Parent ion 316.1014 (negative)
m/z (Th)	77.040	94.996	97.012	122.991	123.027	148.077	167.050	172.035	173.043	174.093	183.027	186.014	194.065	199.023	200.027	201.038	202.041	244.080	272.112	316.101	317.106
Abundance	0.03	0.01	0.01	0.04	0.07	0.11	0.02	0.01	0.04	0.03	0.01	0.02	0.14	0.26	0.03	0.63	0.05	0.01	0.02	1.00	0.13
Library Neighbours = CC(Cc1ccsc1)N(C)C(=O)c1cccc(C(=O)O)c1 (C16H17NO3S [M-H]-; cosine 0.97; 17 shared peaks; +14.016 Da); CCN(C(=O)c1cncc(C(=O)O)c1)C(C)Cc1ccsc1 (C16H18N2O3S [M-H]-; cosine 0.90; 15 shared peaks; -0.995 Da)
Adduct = [M-H]-
Neutral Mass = 317.1086
Candidate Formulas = C17H19NO3S (+0.4 ppm), C12H22F3NOS2 (-2.6 ppm), C18H12FN5 (+3.2 ppm), C14H17F2NO5 (+3.8 ppm), C9H20FN3O6S (+9.4 ppm); 48 CHNOPSFCl formulas within 10 ppm
Formula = C17H19NO3S
Fragments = 194.065 C10H12NOS-, 148.077 C9H10NO-, 123.027 C7H7S-, 77.040 C6H5-
Rdbe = 9
Smiles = CCN(C(=O)c1cccc(C(=O)O)c1)C(C)Cc1ccsc1
Instrument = Bruker timsTOF Pro 2
Collision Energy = stepped 20/40/60 eV
Ccs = 177.6
